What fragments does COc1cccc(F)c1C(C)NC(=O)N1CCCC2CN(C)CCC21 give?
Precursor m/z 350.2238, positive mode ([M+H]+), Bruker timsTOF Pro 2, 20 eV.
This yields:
# INTERMEDIATE
155.155	153.071
# DOMINANT
350.225	198.160	181.134
Collision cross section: 183.5
